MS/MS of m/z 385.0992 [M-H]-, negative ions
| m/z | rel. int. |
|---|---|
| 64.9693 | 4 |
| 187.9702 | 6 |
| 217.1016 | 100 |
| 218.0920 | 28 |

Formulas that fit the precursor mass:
C14H25F2N2O2PS2 (+0.4 ppm), C17H23ClN2O4S (-0.6 ppm), C19H19FN4S2 (+7.7 ppm); 164 CHNOPSFCl formulas within 10 ppm
Provide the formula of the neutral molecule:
C17H23ClN2O4S
Peak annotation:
217.1016 C9H17N2O2S-; 187.9702 C7H5ClO2S-; 64.9693 HO2S-
Resolved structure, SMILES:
C1CN(S(=O)(=O)c2cc(Cl)cc(C(=O)O)c2C)CC12CCCN(C)C2
Instrument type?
Bruker timsTOF Pro 2
Energy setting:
40 eV
CCS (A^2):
259.2
